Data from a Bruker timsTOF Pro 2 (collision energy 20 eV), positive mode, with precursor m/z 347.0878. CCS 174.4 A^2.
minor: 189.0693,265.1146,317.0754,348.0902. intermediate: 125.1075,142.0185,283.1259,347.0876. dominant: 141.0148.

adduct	[M+H]+
formula	C14H16F2N2O4S
fragments	317.0754 C13H15F2N2O3S+, 189.0693 C7H13N2O2S+, 141.0148 C7H3F2O+
groups	amide; sulfonamide; benzene ring; piperazine; aryl fluoride
smiles	O=C(c1ccc(F)c(F)c1)N1CCN(S(=O)(=O)C2COC2)CC1
name	1-(3,4-difluorobenzoyl)-4-(oxetane-3-sulfonyl)piperazine
